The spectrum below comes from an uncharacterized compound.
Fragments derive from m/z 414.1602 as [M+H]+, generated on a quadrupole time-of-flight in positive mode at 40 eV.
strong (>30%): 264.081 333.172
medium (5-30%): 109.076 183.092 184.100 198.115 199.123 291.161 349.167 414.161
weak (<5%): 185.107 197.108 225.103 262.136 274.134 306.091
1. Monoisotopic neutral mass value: 413.1522
2. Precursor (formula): C20H24N5O3S+
3. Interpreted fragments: 333.172 C20H21N4O+; 291.161 C18H19N4+; 199.123 C13H15N2+; 183.092 C12H11N2+; 109.076 C6H9N2+
4. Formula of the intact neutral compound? C20H23N5O3S
5. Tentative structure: Cc1nn(-c2ccc(S(N)(=O)=O)cc2)c(C)c1CCC(=O)NCc1ccncc1
